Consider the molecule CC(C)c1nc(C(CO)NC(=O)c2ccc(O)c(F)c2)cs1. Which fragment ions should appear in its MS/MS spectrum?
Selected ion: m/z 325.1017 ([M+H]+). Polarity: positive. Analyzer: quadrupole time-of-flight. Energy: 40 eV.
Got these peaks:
1) 170.064 (81%)
2) 155.040 (12%) C7H9NOS+
3) 142.069 (84%)
4) 141.062 (37%)
5) 139.020 (100%) C7H4FO2+
6) 127.046 (20%)
7) 111.025 (9%) C6H4FO+
8) 83.030 (5%) C5H4F+
